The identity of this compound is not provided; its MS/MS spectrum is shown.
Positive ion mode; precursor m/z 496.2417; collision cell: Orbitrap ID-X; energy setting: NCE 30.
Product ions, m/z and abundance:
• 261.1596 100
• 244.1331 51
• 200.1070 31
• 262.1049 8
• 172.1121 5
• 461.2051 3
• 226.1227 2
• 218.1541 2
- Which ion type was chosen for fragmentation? [M+H]+
- Identify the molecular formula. C25H32F3N3O4
- Compound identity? Silodosin
- Output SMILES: CC(Cc1cc2c(c(C(N)=O)c1)N(CCCO)CC2)NCCOc1ccccc1OCC(F)(F)F
